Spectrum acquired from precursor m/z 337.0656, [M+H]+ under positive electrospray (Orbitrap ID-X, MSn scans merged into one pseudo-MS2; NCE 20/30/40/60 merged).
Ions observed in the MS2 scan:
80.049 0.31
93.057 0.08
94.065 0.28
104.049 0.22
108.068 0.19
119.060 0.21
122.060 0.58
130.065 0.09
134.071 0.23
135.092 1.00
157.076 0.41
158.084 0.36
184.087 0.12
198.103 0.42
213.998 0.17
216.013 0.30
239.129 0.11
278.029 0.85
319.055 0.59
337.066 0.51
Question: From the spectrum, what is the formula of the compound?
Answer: C14H17BrN4O
Question: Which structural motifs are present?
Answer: alcohol, pyridine, pyrimidine, aryl bromide
Question: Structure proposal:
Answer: Cc1nc(C)c(Br)c(N(C)CC(O)c2cccnc2)n1
